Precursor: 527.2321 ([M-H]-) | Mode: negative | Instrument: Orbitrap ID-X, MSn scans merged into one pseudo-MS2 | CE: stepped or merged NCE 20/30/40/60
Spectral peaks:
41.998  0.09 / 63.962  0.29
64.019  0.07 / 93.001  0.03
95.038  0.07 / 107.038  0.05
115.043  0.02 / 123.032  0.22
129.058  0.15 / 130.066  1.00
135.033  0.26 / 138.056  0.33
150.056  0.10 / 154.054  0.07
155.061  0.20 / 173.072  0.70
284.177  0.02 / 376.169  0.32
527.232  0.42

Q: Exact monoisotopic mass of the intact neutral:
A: 528.2406
Q: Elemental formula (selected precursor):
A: C27H35N4O5S-
Q: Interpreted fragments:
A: 173.072 C10H9N2O-, 138.056 C7H8NO2-, 130.066 C9H8N-
Q: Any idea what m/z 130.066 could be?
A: C9H8N-
Q: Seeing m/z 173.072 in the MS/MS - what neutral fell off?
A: C17H26N2O4S
Q: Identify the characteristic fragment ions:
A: 41.998 = cyanate
Q: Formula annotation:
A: C27H36N4O5S
Q: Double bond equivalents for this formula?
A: 12
Q: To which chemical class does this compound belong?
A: Indolecarboxylic acids and derivatives
Q: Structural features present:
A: amide; methoxy; sulfonamide; benzene ring; pyridine; indole; piperidine
Q: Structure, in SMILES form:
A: c1ccc2c(C(=O)NCc3c(OC)cc(C)[nH]c3=O)c(C)n(C(C)C3CCN(S(=O)(=O)CC)CC3)c2c1
